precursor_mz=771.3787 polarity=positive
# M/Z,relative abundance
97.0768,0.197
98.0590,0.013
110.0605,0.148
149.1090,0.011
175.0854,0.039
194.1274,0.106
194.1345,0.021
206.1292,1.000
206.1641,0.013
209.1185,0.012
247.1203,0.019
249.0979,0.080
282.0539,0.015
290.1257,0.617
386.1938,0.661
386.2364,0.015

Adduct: [2M+H]+
Formula: C18H23N7O3
Fragments: 386.1938 C18H24N7O3+, 290.1257 C13H16N5O3+, 249.0979 C11H13N4O3+, 206.1292 C11H16N3O+, 194.1274 C10H16N3O+, 175.0854 C10H11N2O+, 110.0605 C6H8NO+, 97.0768 C5H9N2+
Smiles: Cc1c(C2C(CNc3c(C#N)c(=O)n(C)c(=O)n3C)CC(=O)N2C)cnn1C
Instrument: Bruker timsTOF Pro 2
Collision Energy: 40 eV
Ccs: 259.1
